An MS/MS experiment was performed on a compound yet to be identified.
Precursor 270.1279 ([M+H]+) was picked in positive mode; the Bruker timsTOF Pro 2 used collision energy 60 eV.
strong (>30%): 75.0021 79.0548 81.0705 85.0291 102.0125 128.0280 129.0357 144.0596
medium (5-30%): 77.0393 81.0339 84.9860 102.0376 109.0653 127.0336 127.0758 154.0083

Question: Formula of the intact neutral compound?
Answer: C12H19N3O2S
Question: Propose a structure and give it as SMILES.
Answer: CC(C)c1nnc(NC(=O)CCC2CCCO2)s1
